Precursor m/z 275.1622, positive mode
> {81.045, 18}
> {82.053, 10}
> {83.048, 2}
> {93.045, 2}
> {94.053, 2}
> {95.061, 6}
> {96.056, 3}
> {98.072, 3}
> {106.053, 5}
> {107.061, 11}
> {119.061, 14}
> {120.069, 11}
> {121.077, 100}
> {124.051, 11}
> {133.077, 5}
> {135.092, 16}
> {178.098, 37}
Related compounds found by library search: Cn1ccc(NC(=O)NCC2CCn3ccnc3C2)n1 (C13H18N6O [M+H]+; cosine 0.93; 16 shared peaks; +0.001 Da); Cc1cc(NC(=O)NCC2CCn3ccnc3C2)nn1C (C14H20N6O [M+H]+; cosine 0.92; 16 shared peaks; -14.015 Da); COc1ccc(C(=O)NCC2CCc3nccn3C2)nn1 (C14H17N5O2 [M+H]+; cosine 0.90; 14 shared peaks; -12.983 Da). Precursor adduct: [M+H]+. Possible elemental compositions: C13H18N6O (+2.6 ppm), C7H20F2N6O3 (-5.7 ppm), C12H22N2O5 (+7.5 ppm), C15H27ClS (+9.9 ppm); 15 CHNOPSFCl formulas within 10 ppm. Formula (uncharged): C13H18N6O. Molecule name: 1-({5H,6H,7H,8H-imidazo[1,2-a]pyridin-7-yl}methyl)-3-(1-methyl-1H-pyrazol-5-yl)urea. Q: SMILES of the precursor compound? Cn1nccc1NC(=O)NCC1CCn2ccnc2C1. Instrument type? Bruker timsTOF Pro 2. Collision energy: 60 eV.
